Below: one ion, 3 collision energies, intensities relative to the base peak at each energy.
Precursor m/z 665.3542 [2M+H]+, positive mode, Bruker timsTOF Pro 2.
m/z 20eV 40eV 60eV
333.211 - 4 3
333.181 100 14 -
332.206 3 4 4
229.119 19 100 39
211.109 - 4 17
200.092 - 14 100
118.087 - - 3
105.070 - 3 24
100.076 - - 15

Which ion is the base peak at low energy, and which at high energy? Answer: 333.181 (C18H25N2O4+) and 200.092 (C9H14NO4+), respectively.
FRAGMENTS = 333.181 C18H25N2O4+, 229.119 C10H17N2O4+, 211.109 C10H15N2O3+, 200.092 C9H14NO4+, 105.070 C8H9+, 100.076 C5H10NO+
FORMULA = C18H24N2O4
SMILES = CC(c1ccccc1)N1CC(C(=O)N2CC(O)CC2CO)CC1=O
